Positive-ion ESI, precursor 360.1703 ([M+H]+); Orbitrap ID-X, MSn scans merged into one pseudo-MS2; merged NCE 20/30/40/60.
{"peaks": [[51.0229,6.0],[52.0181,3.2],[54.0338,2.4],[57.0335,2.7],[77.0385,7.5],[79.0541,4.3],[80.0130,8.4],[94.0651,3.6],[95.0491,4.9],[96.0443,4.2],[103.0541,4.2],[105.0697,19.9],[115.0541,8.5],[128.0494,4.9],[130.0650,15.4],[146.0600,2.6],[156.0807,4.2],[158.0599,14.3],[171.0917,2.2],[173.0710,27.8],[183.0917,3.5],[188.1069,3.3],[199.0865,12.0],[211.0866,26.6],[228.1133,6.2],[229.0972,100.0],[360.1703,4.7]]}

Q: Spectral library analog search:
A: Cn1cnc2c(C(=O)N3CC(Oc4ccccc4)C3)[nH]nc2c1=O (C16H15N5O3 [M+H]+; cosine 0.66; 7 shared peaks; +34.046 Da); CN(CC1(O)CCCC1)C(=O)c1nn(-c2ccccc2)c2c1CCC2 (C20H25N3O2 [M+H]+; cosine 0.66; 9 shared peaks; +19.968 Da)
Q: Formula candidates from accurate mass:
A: C22H21N3O2 (-1.0 ppm), C14H23ClFN7O (-1.8 ppm), C13H27ClFN3O5 (+1.9 ppm), C9H26ClN9O2S (+3.2 ppm), C12H30N3O5PS (-3.8 ppm); 33 CHNOPSFCl formulas within 5 ppm
Q: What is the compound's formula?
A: C22H21N3O2
Q: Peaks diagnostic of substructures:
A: 77.0385 = phenyl
Q: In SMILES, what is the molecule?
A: Cc1ccccc1CC(=O)N1CC(n2nc(-c3ccccc3)ccc2=O)C1
